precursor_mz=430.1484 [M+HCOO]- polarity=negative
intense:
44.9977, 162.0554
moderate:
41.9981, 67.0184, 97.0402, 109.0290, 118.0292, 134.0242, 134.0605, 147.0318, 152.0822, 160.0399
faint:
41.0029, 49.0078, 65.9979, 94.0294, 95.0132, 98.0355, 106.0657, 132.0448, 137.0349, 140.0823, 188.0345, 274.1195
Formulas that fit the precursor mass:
C17H19N7O4 (+0.9 ppm), C14H23ClF3N5O2 (+2.5 ppm), C22H21F2NO3 (+3.2 ppm); 49 CHNOPSFCl formulas within 5 ppm
Chemical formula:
C17H19N7O4
Diagnostic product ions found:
41.9981 = cyanate
Candidate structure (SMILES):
Cc1oc(-c2ccco2)nc1CC(=O)N1CCN(C(=O)Cn2cnnn2)CC1
Which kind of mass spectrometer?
Orbitrap ID-X
Collision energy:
NCE 60
